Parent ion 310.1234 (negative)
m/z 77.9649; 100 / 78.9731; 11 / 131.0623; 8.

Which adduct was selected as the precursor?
[M-H]-
Q: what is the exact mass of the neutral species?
311.1304
State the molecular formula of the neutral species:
C14H21N3O3S
Give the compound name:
2-ethyl-N-(1-sulfamoyl-2,3-dihydro-1H-indol-6-yl)butanamide
Any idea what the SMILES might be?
CCC(CC)C(=O)Nc1ccc2c(c1)N(S(N)(=O)=O)CC2
Instrument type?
Bruker timsTOF Pro 2
Which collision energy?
60 eV
CCS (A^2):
183.5
